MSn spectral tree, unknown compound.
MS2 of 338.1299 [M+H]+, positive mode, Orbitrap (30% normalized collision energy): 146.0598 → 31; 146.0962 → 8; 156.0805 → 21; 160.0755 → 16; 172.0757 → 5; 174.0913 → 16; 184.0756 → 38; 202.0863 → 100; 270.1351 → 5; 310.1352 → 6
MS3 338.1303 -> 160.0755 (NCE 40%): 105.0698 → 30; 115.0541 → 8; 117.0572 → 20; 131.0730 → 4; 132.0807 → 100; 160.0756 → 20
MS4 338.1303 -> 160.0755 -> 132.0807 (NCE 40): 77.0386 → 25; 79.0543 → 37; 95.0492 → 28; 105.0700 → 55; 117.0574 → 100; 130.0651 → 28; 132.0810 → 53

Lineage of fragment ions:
C19H17FN3O2+ -(C9H7FN2O)-> C10H10NO+ -(CO)-> C9H10N+
Q: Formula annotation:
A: C19H16FN3O2
Q: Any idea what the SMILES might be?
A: O=C1Cc2cc(CCCc3nc(-c4ccc(F)cc4)no3)ccc2N1
